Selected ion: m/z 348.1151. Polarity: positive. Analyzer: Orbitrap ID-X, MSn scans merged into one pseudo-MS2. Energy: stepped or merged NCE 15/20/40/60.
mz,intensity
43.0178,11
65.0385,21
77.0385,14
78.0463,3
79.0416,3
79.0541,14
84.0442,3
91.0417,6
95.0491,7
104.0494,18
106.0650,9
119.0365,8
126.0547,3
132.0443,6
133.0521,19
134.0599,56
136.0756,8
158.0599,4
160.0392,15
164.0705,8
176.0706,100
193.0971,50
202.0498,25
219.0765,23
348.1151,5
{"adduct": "[M+H]+", "formula": "C17H15F2N3O3", "fragments": "219.0765 C11H11N2O3+; 202.0498 C11H8NO3+; 193.0971 C10H13N2O2+; 176.0706 C10H10NO2+; 134.0599 C8H8NO+", "smiles": "Cc1noc(C)c1-c1ccc(CNC(=O)Nc2c(F)cccc2F)o1"}
